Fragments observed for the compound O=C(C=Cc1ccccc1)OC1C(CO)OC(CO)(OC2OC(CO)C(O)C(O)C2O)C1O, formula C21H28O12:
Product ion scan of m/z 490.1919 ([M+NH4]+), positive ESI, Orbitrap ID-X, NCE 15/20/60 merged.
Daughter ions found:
mass_to_charge = np.array([53.0384,69.0332,81.0332,85.0281,97.0281,99.0438,109.0281,127.0386,131.0490,145.0493,293.1022])
I = np.array([4,8,10,15,82,3,7,10,13,32,100])
annotation = ["C4H5+","C4H5O+","C5H5O+","C4H5O2+","C5H5O2+","C5H7O2+","C6H5O2+","C6H7O3+","C9H7O+","C6H9O4+","C15H17O6+"]
